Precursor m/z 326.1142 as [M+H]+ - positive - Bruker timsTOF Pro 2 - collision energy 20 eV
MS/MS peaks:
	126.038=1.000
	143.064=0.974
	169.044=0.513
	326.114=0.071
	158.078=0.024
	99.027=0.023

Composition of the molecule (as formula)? C15H17F2N3OS
Q: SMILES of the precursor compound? N(CCc1cc(F)cc(F)c1)C(=O)NCc1ncc(CC)s1
